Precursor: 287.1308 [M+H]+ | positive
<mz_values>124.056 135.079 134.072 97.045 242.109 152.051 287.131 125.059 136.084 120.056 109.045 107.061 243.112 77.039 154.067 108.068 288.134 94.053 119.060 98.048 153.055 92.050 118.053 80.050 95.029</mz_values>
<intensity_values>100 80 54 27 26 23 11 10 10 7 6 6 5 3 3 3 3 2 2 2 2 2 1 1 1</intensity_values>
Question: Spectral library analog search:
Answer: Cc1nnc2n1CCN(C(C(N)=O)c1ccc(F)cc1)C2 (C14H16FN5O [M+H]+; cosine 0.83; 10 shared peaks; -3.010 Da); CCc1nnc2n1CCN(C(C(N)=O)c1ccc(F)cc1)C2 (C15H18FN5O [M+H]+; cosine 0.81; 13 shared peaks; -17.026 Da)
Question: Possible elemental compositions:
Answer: C15H15FN4O (+1.9 ppm), C11H20F2O6 (+2.5 ppm), C15H18N4S (-5.9 ppm), C16H24Cl2 (-6.9 ppm), C11H24Cl2N2O2 (+7.1 ppm); 31 CHNOPSFCl formulas within 10 ppm
Question: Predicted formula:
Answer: C15H15FN4O
Question: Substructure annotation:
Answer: amide; tertiary amine; benzene ring; pyrimidine; aryl fluoride
Question: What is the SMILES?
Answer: c1cc(C(C(N)=O)N2CCc3cncnc3C2)ccc1F
Question: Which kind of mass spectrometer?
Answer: Bruker timsTOF Pro 2
Question: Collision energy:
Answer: stepped 20/40/60 eV
Question: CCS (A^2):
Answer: 164.6
